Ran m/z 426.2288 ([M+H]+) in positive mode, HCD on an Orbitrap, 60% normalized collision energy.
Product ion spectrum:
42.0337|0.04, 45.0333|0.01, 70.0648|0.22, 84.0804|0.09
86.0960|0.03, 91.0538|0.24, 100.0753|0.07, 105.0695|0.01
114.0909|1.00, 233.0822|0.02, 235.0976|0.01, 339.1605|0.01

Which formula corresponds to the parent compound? C26H27N5O
Proposed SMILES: Cc1c(Cc2ccccc2)c(NCCN2CCOCC2)n2c(nc3ccccc32)c1C#N
